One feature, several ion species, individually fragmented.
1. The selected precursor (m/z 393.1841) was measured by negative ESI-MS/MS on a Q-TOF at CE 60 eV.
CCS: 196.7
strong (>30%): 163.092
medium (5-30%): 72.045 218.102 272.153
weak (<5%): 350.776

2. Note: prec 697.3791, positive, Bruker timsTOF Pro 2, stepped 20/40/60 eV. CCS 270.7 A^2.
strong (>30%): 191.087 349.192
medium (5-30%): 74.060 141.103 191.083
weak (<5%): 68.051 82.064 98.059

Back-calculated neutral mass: 348.1859 from 393.1841 as [M+HCOO]-, 348.1859 from 697.3791 as [2M+H]+.
{"formula": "C19H25FN2O3", "fragments": "from the [M+HCOO]- precursor, 163.092 C11H12F-, 72.045 C3H6NO-", "smiles": "CNC(=O)CC1CN(C(=O)c2ccc(F)c(CC=C(C)C)c2)CC1O", "name": "rac-2-[(3R,4S)-1-[4-fluoro-3-(3-methylbut-2-en-1-yl)benzoyl]-4-hydroxypyrrolidin-3-yl]-N-methylacetamide"}
